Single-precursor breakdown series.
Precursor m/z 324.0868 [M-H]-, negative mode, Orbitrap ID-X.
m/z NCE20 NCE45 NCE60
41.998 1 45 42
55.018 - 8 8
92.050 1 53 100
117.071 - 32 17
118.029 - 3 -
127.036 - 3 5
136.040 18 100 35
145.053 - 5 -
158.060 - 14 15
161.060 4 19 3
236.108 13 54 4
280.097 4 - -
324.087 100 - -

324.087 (C18H14NO5-) dominates at low energy and 92.050 (C6H6N-) at high energy.
Q: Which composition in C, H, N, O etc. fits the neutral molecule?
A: C18H15NO5
Q: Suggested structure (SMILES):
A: CC1(C(=O)Nc2ccccc2C(=O)O)Cc2ccccc2C(=O)O1
